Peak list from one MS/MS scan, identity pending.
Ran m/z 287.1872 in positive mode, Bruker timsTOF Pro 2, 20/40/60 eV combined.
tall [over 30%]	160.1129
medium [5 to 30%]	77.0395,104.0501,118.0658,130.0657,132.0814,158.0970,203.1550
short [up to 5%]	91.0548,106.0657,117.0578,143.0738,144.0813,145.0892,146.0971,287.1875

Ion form [M+H]+; neutral M computed as 287.1872 - 1.0073 = 286.1799.
Within 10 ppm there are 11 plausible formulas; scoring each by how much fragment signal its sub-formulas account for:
C16H22N4O +2.0 ppm, 96%
C13H23FN4O2 -2.0 ppm, 4%
C14H27N2O2P -3.8 ppm, 7%
C9H19FN10 +7.4 ppm, 93%
Formula C16H22N4O matches the most product ion signal (+2.0 ppm, 8 rings plus double bonds).
Explaining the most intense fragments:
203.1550 C13H19N2+, loss of C3H4N2O
160.1129 C11H14N+, loss of C5H9N3O
158.0970 C11H12N+, loss of C5H11N3O
132.0814 C9H10N+, loss of C7H13N3O
130.0657 C9H8N+, loss of C7H15N3O
118.0658 C8H8N+, loss of C8H15N3O
104.0501 C7H6N+, loss of C9H17N3O
77.0395 C6H5+, loss of C10H18N4O; phenyl
Substructure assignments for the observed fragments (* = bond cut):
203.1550 *CN(C)C1CCCN(c2ccccc2)C1
160.1129 *C1CCCN(c2ccccc2)C1
158.0970 *C1CCCN(c2ccccc2)C1
77.0395 *c1ccccc1
Assigned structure Cc1nnc(CN(C)C2CCCN(c3ccccc3)C2)o1; molecular formula C16H22N4O.
